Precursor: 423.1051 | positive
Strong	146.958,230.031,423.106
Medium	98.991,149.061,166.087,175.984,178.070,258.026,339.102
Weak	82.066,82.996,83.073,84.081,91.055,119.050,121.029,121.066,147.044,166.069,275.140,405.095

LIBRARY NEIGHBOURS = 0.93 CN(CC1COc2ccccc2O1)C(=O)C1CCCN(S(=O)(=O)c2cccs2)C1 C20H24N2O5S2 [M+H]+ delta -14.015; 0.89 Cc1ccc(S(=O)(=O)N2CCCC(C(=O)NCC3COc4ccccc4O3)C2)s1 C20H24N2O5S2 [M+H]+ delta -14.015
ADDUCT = [M+H]+
CANDIDATE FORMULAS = C19H22N2O5S2 (+1.9 ppm), C18H24ClFO6S (+2.9 ppm), C14H20FN4O8P (-5.8 ppm); 258 CHNOPSFCl formulas within 10 ppm
FORMULA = C19H22N2O5S2
PRECURSOR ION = C19H23N2O5S2+
RDBE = 10
SMILES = O=C(NCC1COc2ccccc2O1)C1CCCN(S(=O)(=O)c2cccs2)C1
INSTRUMENT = Bruker timsTOF Pro 2
COLLISION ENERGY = 20/40/60 eV combined
CCS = 189.3
